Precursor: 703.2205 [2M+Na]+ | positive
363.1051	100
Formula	C15H15F3N4O2
Instrument	Bruker timsTOF Pro 2
Collision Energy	stepped 20/40/60 eV
Ccs	271.8
